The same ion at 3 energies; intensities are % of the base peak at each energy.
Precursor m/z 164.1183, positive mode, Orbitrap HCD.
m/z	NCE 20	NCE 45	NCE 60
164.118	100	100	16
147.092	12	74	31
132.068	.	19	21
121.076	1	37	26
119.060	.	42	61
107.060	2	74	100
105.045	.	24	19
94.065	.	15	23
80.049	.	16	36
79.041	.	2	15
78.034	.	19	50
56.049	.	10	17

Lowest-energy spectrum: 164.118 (C9H14N3+) on top. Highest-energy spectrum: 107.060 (C6H7N2+) on top.
Q: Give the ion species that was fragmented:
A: [M+H]+
Q: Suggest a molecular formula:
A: C9H13N3
Q: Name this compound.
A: 1-(pyridin-3-yl)pyrrolidin-3-amine
Q: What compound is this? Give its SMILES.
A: NC1CCN(c2cccnc2)C1
